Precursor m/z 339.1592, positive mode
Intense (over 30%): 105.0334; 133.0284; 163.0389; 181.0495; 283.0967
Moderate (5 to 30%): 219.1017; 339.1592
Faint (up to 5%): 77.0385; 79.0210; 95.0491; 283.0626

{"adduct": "[M+H]+", "neutral_mass": "338.1518", "formula": "C21H22O4", "fragments": "283.0967 C17H15O4+, 163.0389 C9H7O3+, 133.0284 C8H5O2+", "np_class": "Shikimates and Phenylpropanoids; Flavonoids; Chalcones", "smiles": "COc1ccc(C(=O)C=Cc2ccc(O)cc2)c(O)c1CC=C(C)C", "name": "4-Hydroxyderricin", "instrument": "Orbitrap ID-X", "collision_energy": "NCE 20/30/60 merged"}
